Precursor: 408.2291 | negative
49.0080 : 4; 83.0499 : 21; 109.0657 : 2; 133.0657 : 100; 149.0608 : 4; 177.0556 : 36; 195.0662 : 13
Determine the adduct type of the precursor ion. [M-H]-
Which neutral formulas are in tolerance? C24H31N3O3 (-0.4 ppm), C14H29F2N9O3 (+0.6 ppm), C11H30F3N9O4 (-2.2 ppm); 29 CHNOPSFCl formulas within 5 ppm
Which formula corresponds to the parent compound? C24H31N3O3
Which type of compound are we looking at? Benzene and substituted derivatives / Benzoic acids and derivatives
Give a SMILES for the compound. CC(C)c1cc(C(=O)N2Cc3ccc(CN4CCN(C)CC4)cc3C2)c(O)cc1O
Record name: Onalespib
MS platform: Orbitrap ID-X
Collision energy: NCE 60%
